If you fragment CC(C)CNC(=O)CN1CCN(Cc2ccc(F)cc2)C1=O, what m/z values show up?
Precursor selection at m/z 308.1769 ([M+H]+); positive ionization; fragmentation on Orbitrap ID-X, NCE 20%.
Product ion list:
strong (>30%): 207.0929 [C11H12FN2O+] 235.0880 [C12H12FN2O2+]
medium (5-30%): 109.0447 [C7H6F+] 308.1773 [C16H23FN3O2+]
